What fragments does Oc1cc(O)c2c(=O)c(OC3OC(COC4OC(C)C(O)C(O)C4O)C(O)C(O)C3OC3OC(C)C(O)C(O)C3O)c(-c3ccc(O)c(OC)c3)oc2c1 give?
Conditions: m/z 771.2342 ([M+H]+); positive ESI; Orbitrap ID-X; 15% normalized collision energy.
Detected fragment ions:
85.028 4,
129.054 6,
147.065 5,
239.091 2,
293.123 2,
317.066 100,
479.118 12
